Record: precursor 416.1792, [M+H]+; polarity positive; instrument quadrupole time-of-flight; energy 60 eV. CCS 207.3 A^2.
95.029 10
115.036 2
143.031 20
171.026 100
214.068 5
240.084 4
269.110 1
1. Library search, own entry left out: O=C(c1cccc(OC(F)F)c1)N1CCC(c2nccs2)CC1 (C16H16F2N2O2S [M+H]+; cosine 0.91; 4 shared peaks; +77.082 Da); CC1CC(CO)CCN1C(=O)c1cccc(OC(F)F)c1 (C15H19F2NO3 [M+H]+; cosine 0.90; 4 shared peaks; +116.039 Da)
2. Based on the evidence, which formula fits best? C22H23F2N3O3
3. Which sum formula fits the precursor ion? C22H24F2N3O3+
4. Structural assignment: O=C(c1cccc(OC(F)F)c1)N1CCN(CC(=O)N2CCc3ccccc32)CC1
